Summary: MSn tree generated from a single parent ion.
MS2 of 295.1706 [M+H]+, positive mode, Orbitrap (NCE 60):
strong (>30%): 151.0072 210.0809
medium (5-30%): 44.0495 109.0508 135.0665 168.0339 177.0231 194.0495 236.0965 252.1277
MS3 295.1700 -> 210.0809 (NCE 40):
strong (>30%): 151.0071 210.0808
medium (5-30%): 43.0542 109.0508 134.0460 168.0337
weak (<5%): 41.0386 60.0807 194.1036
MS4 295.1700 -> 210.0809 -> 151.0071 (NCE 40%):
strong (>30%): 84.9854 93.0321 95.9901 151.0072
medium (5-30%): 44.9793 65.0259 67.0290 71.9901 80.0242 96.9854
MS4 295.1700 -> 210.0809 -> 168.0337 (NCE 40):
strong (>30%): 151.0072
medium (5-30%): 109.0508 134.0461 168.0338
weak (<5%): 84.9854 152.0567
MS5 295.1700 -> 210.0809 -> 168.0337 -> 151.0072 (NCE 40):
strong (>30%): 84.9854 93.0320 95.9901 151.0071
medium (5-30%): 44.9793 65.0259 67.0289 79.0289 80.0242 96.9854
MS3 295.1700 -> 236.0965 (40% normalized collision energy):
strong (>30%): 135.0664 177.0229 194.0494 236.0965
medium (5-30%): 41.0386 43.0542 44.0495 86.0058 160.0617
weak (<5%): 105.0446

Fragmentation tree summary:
C13H23N6S+ -(C5H11N)-> C8H12N5S+ -(C3H9N)-> C5H3N4S+
C13H23N6S+ -(C5H11N)-> C8H12N5S+ -(C3H6)-> C5H6N5S+ -(H3N)-> C5H3N4S+
C13H23N6S+ -(C3H9N)-> C10H14N5S+
FORMULA: C13H22N6S
SMILES: CCCNc1nc(SCCC)nc2c1cnn2CCN
